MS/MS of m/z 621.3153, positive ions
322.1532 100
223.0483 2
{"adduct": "[2M+Na]+", "formula": "C17H21N3O2", "rdbe": "9", "smiles": "CC(C)C1CCN1C(=O)NCc1coc(-c2ccccc2)n1", "instrument": "Bruker timsTOF Pro 2", "collision_energy": "20/40/60 eV combined", "ccs": "239.9"}
